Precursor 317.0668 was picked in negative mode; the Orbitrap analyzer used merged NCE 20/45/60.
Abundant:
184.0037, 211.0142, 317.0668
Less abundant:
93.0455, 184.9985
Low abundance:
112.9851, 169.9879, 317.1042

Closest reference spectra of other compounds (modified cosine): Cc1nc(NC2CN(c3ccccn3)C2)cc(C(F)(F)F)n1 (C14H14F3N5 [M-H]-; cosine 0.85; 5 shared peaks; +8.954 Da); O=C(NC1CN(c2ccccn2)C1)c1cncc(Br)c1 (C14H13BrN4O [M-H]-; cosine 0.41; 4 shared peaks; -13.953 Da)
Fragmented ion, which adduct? [M-H]-
Candidate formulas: C9H14N6O5S (-1.8 ppm), C15H12F2N4S (-3.1 ppm), C13H15FO8 (-3.2 ppm), C10H15N4O6P (+3.6 ppm); 40 CHNOPSFCl formulas within 5 ppm
Which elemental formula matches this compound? C15H12F2N4S
Key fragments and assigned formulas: 211.0142 C9H5F2N2S-, 184.9985 C7H3F2N2S-, 184.0037 C8H4F2NS-, 169.9879 C7H2F2NS-, 93.0455 C5H5N2-
Structure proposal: Fc1cc(F)c2nc(NC3CN(c4ccccn4)C3)sc2c1
